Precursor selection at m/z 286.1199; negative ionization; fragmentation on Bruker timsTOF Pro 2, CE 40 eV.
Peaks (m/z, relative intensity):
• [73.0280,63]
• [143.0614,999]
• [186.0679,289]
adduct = [M-H]-
formula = C15H17N3O3
smiles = CC(NC(=O)c1ccc(-n2ccnc2)cc1)C(C)C(=O)O
